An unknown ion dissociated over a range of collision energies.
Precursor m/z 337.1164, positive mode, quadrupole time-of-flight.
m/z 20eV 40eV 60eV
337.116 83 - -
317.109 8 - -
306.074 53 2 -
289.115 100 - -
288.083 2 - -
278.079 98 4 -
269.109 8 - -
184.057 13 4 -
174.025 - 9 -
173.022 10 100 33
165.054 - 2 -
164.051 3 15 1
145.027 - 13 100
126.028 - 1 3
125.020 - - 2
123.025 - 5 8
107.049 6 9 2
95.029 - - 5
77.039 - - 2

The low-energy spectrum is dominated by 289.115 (C16H15F2N2O+), the high-energy spectrum by 145.027 (C7H4F3+).
{"adduct": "[M+H]+", "fragments": "306.074 C16H11F3NO2+, 289.115 C16H15F2N2O+, 278.079 C15H11F3NO+, 173.022 C8H4F3O+, 145.027 C7H4F3+", "formula": "C17H15F3N2O2", "smiles": "CNC(=O)Cc1ccc(NC(=O)c2ccc(C(F)(F)F)cc2)cc1"}
